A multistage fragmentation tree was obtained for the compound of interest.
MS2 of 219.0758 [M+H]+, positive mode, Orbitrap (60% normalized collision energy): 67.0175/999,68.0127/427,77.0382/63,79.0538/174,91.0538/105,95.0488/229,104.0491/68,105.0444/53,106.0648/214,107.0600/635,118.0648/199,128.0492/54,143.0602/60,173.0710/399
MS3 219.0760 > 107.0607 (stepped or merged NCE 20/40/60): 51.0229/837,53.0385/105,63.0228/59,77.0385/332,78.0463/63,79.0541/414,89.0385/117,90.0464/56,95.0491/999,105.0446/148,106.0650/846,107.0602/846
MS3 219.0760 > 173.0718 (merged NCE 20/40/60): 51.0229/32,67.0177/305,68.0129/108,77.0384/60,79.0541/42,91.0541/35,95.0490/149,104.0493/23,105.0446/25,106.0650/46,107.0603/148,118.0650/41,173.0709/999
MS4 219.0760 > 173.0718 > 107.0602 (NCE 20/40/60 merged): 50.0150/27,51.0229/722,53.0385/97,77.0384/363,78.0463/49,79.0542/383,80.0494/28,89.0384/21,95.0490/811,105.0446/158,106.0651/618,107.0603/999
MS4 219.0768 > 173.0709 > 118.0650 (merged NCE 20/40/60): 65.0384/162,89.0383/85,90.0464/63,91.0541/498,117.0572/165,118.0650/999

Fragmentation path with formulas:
C11H11N2O3+ -(CH2O2)-> C10H9N2O+ -(C2HNO)-> C8H8N+
1. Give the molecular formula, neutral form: C11H10N2O3
2. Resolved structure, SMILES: O=C(O)CC1=NN(c2ccccc2)C(=O)C1
